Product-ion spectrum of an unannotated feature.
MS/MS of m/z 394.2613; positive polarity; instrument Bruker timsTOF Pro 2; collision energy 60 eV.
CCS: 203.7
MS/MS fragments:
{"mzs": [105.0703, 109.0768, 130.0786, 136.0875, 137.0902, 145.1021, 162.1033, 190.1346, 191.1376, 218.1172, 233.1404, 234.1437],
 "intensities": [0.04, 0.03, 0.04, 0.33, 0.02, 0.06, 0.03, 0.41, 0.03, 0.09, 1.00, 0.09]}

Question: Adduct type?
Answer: [M+H]+
Question: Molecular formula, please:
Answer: C23H31N5O
Question: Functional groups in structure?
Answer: aniline nitrogen, urea, benzene ring, piperidine, pyrrolidine, pyrimidine
Question: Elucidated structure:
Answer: CCc1cc(N2CCC(NC(=O)N3CCCC3c3cccc(C)c3)CC2)ncn1
